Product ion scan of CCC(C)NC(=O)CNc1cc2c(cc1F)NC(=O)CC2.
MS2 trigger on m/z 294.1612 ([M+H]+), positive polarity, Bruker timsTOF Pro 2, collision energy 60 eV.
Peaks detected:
{"data": {"91.0547": [29, "C7H7+"],"104.0500": [23, "C7H6N+"],"118.0655": [37, "C8H8N+"],"124.0561": [32, "C7H7FN+"],"128.0496": [28, "C9H6N+"],"131.0610": 35,"136.0564": [53, "C8H7FN+"],"137.0620": 60,"138.0717": [21, "C8H9FN+"],"145.0764": [23, "C9H9N2+"],"151.0673": [94, "C8H8FN2+"],"193.0777": [100, "C10H10FN2O+"]}}
